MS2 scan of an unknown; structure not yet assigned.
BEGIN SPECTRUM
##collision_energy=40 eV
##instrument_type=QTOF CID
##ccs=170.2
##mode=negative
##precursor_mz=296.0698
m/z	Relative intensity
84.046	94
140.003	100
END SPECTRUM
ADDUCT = [M-H]-
PRECURSOR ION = C14H15ClNO4-
FRAGMENTS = 140.003 C7H5ClO-; 84.046 C4H6NO-
FORMULA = C14H16ClNO4
RDBE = 7
SMILES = COc1ccc(CCNC(=O)C2(C(=O)O)CC2)c(Cl)c1
